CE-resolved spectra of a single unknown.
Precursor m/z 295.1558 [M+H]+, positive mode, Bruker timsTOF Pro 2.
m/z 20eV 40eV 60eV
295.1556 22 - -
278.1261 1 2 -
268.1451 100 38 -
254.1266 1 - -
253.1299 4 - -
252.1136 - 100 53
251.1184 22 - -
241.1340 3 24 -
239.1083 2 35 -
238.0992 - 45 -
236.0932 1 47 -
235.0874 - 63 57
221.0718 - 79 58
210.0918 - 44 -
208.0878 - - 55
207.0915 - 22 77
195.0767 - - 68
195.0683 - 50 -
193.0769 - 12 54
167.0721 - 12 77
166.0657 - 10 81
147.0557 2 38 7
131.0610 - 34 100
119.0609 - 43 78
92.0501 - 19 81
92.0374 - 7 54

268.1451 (C16H18N3O+) dominates at low energy and 131.0610 (C8H7N2+) at high energy.
Provide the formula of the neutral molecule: C17H18N4O. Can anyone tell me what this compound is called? 1-(4-cyclopropylpyrimidine-5-carbonyl)-4-methyl-1,2,3,4-tetrahydroquinoxaline. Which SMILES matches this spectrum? CN1CCN(C(=O)c2cncnc2C2CC2)c2ccccc21.
